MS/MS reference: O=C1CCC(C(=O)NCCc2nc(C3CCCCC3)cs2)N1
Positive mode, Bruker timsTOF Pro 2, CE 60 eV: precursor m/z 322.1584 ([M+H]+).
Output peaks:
m/z	Abund	label
79.0550	3
84.0450	3	C4H6NO+
112.0226	9	C5H6NS+
124.0222	14	C6H6NS+
126.0381	5	C6H8NS+
138.0379	7	C7H8NS+
139.0472	4
150.0383	4	C8H8NS+
151.0452	3	C8H9NS+
152.0530	3	C8H10NS+
182.1006	10	C10H16NS+
192.0851	3	C11H14NS+
194.1004	100	C11H16NS+
CCS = 180.9
